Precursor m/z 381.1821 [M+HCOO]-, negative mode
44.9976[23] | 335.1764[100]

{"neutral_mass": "336.1838", "formula": "C21H24N2O2", "fragments": "335.1764 C21H23N2O2-", "neutral_losses": "CH2O2 (formic acid from the adduct) to 335.1764", "smiles": "O=C1CCc2cc(NC(=O)CCCc3ccccc3)ccc2N1CC", "instrument": "Orbitrap ID-X", "collision_energy": "NCE 20%"}
